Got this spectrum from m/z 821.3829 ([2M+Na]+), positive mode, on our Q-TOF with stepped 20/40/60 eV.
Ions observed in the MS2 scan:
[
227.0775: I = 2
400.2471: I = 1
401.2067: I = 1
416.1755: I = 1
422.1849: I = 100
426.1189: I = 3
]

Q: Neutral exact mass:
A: 399.1958
Q: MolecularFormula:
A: C22H26FN3O3
Q: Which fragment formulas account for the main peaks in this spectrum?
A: 422.1849 C22H26FN3NaO3+
